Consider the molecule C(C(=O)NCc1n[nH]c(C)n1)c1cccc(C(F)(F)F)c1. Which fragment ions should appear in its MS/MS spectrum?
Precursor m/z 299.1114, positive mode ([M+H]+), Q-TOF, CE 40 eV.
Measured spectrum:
Big peaks, > 30 %: 96.0560,159.0422
Mid-size peaks, 5–30 %: 113.0825
Small peaks, ≤ 5 %: 84.0560,109.0454,167.0309
Collision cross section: 165.7
